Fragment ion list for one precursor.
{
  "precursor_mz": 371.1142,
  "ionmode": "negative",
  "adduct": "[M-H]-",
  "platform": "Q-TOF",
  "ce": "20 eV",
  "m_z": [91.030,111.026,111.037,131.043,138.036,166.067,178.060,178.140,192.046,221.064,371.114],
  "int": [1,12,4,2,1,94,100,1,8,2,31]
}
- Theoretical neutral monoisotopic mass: 372.1209
- Precursor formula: C16H15F4N4O2-
- Peak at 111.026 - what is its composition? C6H4FO-
- Lost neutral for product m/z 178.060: C10H8FNO2
- Formula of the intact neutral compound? C16H16F4N4O2
- Contained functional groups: urea; benzene ring; pyrazole; trifluoromethyl; aryl fluoride
- Deduced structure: CCn1ncc(NC(=O)NC2CCOc3c(F)cccc32)c1C(F)(F)F
